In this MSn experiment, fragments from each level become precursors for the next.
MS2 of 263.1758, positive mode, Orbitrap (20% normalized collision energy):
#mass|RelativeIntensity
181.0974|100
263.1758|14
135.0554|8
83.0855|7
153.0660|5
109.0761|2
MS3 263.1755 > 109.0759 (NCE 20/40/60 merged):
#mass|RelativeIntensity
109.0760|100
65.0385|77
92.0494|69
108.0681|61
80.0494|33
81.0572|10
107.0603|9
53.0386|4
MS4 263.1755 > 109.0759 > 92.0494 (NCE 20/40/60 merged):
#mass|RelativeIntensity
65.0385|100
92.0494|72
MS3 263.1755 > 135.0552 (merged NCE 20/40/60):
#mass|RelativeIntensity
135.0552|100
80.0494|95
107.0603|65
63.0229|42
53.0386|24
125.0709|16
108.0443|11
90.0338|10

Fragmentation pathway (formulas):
C15H23N2O2+ -(C9H14O2)-> C6H9N2+ -(H3N)-> C6H6N+
C15H23N2O2+ -(C8H16O)-> C7H7N2O+
{"adduct": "[M+H]+", "formula": "C15H22N2O2", "name": "Ferrostatin-1", "smiles": "CCOC(=O)c1ccc(NC2CCCCC2)c(N)c1"}
